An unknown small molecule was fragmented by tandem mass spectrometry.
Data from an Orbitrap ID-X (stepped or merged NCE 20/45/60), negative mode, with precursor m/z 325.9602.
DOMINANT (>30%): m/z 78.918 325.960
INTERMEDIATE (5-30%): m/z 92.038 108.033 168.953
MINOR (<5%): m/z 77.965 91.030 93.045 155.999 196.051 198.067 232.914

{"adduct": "[M-H]-", "formula": "C11H10BrN3O2S", "smiles": "NS(=O)(=O)c1cnccc1Nc1cccc(Br)c1"}
